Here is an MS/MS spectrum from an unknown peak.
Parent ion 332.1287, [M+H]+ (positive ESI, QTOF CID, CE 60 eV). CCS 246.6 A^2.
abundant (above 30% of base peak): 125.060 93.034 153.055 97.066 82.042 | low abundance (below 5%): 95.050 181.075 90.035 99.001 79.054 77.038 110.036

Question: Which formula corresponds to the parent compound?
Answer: C13H21N3O5S
Question: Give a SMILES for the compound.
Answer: o1c(CN2CCCN(S(N)(=O)=O)CC2)cc(C)c1C(=O)OC
